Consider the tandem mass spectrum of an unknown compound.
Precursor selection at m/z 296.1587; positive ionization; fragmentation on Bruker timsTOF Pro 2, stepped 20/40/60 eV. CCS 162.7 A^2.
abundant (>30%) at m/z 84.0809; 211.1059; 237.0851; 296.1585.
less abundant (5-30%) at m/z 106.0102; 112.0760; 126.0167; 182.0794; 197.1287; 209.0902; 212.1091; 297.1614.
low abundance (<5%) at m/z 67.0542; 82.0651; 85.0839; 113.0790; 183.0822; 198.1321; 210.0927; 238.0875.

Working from [M+H]+: M = 296.1587 - 1.0073 = 295.1514 Da.
Taking C12H20F3N3O2 from the 17 candidates at 10 ppm (+2.2 ppm error, RDBE 3).
Main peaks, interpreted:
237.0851 C9H12F3N2O2+, loss of C3H9N
211.1059 C8H14F3N2O+, loss of C4H7NO
112.0760 C6H10NO+, loss of C6H11F3N2O
106.0102 C3H2F2NO+, loss of C9H19FN2O
84.0809 C5H10N+, loss of C7H11F3N2O2; tetrahydropyridinium (piperidine type)
What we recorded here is N1-(propan-2-yl)-N3-(2,2,2-trifluoroethyl)piperidine-1,3-dicarboxamide, with formula C12H20F3N3O2 and SMILES CC(C)NC(=O)N1CCCC(C(=O)NCC(F)(F)F)C1.
